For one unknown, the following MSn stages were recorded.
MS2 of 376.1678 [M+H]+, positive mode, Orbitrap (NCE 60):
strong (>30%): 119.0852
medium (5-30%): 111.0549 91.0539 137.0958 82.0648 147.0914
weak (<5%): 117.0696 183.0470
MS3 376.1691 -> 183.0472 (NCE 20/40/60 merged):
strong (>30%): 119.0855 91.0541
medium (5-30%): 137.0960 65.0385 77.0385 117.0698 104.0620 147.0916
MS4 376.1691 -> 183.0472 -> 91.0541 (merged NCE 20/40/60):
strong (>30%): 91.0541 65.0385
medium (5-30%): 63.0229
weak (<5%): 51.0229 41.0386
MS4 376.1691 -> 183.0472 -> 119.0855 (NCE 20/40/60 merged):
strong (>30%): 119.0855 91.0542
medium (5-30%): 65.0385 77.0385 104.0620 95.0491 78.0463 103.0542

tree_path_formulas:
C19H26N3O3S+ -(C10H15N3O)-> C9H11O2S+ -(O2S)-> C9H11+
Formula: C19H25N3O3S
Smiles: Cc1cnc(OC2CCN(S(=O)(=O)c3c(C)cc(C)cc3C)CC2)nc1
